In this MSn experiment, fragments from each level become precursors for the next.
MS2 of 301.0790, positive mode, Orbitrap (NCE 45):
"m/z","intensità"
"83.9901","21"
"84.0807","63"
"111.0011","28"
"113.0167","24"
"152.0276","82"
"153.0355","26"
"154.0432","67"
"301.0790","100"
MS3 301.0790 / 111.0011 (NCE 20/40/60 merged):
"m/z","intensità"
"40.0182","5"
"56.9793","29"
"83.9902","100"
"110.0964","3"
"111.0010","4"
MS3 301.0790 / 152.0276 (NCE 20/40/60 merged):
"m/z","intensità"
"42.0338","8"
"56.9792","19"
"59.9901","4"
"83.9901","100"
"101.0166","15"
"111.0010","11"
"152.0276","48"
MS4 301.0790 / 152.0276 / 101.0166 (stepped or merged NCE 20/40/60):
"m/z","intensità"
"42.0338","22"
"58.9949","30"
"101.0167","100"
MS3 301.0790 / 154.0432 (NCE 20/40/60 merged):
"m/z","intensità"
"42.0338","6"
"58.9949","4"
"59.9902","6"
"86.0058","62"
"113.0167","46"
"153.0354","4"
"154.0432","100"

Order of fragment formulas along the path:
C11H17N4O2S2+, minus C5H11NO2S gives C6H6N3S+, minus C3HN gives C3H5N2S+
C11H17N4O2S2+, minus C5H9NO2S gives C6H8N3S+
adduct: [M+H]+
formula: C11H16N4O2S2
smiles: S(=O)(=O)(c1c(C)nc2sc(C)nn12)N1CCCCC1
name: 1-({2,6-DIMETHYLIMIDAZO[2,1-B][1,3,4]THIADIAZOL-5-YL}SULFONYL)PIPERIDINE
